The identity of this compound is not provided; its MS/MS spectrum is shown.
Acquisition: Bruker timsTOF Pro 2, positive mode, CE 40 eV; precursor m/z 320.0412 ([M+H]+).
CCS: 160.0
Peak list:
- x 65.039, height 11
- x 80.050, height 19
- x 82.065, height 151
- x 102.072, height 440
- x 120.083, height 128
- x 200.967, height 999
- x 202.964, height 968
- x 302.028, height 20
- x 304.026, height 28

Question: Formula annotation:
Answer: C11H15BrFN3O2
Question: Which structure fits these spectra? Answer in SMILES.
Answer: CCc1n[nH]c(C(=O)N2CC(F)CC2CO)c1Br
